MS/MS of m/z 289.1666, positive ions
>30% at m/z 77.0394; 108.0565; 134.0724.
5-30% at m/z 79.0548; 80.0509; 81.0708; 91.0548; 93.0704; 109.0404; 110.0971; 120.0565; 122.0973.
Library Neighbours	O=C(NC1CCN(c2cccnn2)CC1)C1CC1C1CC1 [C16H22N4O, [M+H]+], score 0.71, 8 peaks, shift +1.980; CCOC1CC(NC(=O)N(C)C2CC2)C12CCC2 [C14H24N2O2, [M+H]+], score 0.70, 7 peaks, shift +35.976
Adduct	[M+H]+
Candidate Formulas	C8H20N10S (0.0 ppm), C10H23F3N4S (-0.8 ppm), C12H21FN4O3 (-1.5 ppm), C15H20N4O2 (+2.4 ppm), C8H17FN10O (+7.8 ppm); 15 CHNOPSFCl formulas within 10 ppm
Formula	C15H20N4O2
Precursor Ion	C15H21N4O2+
Fragments	134.0724 C7H8N3+, 108.0565 C5H6N3+, 77.0394 C6H5+
Smiles	Cn1cc(-c2cc(CN3CCC(O)(C4CC4)C3)on2)cn1
Instrument	Bruker timsTOF Pro 2
Collision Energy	60 eV
Ccs	176.0
